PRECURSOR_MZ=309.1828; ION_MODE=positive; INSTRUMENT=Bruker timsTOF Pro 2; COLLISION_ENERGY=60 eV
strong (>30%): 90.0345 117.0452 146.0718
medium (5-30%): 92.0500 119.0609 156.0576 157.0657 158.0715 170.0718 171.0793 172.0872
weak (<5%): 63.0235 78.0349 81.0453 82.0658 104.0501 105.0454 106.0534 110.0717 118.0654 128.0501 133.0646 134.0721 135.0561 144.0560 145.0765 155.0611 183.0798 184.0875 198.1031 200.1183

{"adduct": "[M+H]+", "formula": "C17H20N6", "groups": "aniline nitrogen; nitrile; pyridine; piperidine", "smiles": "Cc1ccc(N2CCC(N(C)c3cccnn3)CC2)nc1C#N", "name": "3-methyl-6-{4-[methyl(pyridazin-3-yl)amino]piperidin-1-yl}pyridine-2-carbonitrile"}
